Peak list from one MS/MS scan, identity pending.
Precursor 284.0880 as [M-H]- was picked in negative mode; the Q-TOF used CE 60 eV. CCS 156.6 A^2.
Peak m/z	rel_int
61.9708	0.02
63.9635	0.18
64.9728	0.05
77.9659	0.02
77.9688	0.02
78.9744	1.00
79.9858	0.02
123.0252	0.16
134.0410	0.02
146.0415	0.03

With [M-H]- as the ion type, we get M = 284.0880 + 1.0073 = 285.0953.
Filtering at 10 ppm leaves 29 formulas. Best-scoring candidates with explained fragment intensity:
C13H20NO2PS +0.1 ppm, 86%
C12H16FN3O2S +1.9 ppm, 98%
C7H19N5O3S2 +8.2 ppm, 94%
Most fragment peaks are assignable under C12H16FN3O2S, so it is kept (+1.9 ppm, RDBE 6).
How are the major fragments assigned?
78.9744 HNO2S-, loss of C12H14FN2
63.9635 O2S-, loss of C12H15FN3
For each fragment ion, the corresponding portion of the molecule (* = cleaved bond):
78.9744 *NS(*)(=O)=O
Verdict: CN(C)S(=O)(=O)NCCc1c[nH]c2cc(F)ccc12 (formula C12H16FN3O2S).
